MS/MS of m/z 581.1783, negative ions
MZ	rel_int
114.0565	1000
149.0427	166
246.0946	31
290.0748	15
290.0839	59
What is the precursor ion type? [2M-H]-. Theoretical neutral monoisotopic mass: 291.0929. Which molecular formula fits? C15H17NO3S. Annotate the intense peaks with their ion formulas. 246.0946 C14H16NOS-, 149.0427 C9H9S-, 114.0565 C5H8NO2-. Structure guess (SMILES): O=C(O)C1CCN(C(=O)C2SCCc3ccccc32)C1. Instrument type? Bruker timsTOF Pro 2. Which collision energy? 60 eV. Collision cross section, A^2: 231.7.
